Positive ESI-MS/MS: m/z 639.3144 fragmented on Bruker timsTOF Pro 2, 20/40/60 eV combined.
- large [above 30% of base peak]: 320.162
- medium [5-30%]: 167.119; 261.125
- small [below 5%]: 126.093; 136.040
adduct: [2M+H]+
formula: C16H21N3O4
smiles: N1(C(=O)c2cc(C)nc(O)c2)CC2COCCC2(C(=O)NC)C1
